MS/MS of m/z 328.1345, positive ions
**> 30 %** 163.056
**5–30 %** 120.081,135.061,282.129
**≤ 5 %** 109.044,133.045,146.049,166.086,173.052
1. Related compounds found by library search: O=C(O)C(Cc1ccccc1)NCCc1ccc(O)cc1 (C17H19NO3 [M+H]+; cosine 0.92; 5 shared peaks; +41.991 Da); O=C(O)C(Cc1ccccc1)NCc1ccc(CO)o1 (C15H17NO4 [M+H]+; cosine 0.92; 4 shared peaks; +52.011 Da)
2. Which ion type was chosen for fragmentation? [M+H]+
3. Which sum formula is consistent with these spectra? C19H18FNO3
4. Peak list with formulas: 282.129 C18H17FNO+; 166.086 C9H12NO2+; 163.056 C10H8FO+; 135.061 C9H8F+
5. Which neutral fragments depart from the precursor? CH2O2 (formic acid (or H2O + CO)) to 282.129
6. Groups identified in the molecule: carboxylic acid, amide, benzene ring, aryl fluoride
7. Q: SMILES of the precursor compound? O=C(O)C(Cc1ccccc1)NC(=O)C1CC1c1ccc(F)cc1
8. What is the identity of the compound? (2R)-2-{[2-(4-fluorophenyl)cyclopropyl]formamido}-3-phenylpropanoic acid
9. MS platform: Bruker timsTOF Pro 2
10. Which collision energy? 20 eV
11. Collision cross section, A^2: 257.6
